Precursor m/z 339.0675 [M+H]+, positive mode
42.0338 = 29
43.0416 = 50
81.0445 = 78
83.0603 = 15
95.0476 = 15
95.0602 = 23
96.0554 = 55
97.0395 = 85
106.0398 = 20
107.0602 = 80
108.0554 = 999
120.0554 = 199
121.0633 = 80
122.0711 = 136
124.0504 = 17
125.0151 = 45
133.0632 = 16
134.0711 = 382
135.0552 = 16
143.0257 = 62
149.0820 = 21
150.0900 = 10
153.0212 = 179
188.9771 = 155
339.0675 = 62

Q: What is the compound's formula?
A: C14H15ClN4O2S
Q: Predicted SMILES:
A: Cc1ccc(S(=O)(=O)NC2CN(c3cnccn3)C2)cc1Cl
Q: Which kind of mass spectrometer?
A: Orbitrap ID-X
Q: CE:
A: NCE 45%
